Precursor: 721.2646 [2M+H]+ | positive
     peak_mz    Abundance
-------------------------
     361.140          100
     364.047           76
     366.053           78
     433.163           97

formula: C19H18F2N2O3
instrument: Bruker timsTOF Pro 2
collision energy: 40 eV
ccs: 262.4
